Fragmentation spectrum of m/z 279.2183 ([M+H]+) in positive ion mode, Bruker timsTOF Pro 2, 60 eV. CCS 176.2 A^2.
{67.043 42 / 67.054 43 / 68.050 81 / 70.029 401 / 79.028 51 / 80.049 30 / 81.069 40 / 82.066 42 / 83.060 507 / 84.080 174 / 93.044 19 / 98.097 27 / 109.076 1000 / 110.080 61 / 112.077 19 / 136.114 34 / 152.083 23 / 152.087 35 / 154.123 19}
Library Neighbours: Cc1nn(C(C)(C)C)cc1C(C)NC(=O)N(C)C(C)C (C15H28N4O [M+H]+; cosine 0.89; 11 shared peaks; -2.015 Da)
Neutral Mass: 278.2107
Formula: C15H26N4O
Precursor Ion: C15H27N4O+
Rdbe: 5
Groups: urea, pyrazole
Smiles: CC(NC(=O)N1CCCC(C)(C)CC1)c1cnn(C)c1
Name: 4,4-dimethyl-N-[1-(1-methyl-1H-pyrazol-4-yl)ethyl]azepane-1-carboxamide
